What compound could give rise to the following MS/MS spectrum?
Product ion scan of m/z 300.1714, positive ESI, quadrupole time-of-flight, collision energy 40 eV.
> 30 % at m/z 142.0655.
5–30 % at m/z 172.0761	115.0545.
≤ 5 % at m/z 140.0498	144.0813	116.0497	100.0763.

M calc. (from [M+H]+): 300.1714 - 1.0073 = 299.1641 Da
Formula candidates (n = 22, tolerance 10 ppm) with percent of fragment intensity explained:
C8H23FN7O2P +2.1 ppm, 98%
C17H21N3O2 +2.5 ppm, 100%
C10H18FN9O +7.7 ppm, 29%
Of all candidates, C17H21N3O2 explains the product ions best (+2.5 ppm, RDBE 9).
Sub-formulas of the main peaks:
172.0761 C11H10NO+, loss of C6H12N2O
142.0655 C10H8N+, loss of C7H14N2O2
140.0498 C10H6N+, loss of C7H16N2O2
Pieces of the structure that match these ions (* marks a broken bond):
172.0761 *Cc1cc2ccccc2nc1OC
142.0655 *Cc1cc2ccccc2nc1*
140.0498 *Cc1cc2ccccc2nc1*
Matched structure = 3-({[(2-methoxyquinolin-3-yl)methyl]amino}methyl)piperidin-2-one, C17H21N3O2, COc1nc2ccccc2cc1CNCC1CCCNC1=O
